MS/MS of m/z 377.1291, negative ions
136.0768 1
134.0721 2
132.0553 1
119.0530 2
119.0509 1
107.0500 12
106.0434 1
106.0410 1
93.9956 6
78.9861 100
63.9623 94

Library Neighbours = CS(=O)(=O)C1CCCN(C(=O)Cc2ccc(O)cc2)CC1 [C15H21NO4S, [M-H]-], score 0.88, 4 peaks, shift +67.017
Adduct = [M-H]-
Formula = C17H22N4O4S
Fragments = 107.0500 C7H7O-, 93.9956 CH4NO2S-, 78.9861 CH3O2S-, 63.9623 O2S-
Rdbe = 9
Smiles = Cn1ncc2c1CCN(S(C)(=O)=O)C2C(=O)NCCc1cccc(O)c1
Name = N-[2-(3-hydroxyphenyl)ethyl]-5-methanesulfonyl-1-methyl-1H,4H,5H,6H,7H-pyrazolo[4,3-c]pyridine-4-carboxamide
Instrument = Bruker timsTOF Pro 2
Collision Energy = 60 eV
Ccs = 179.2
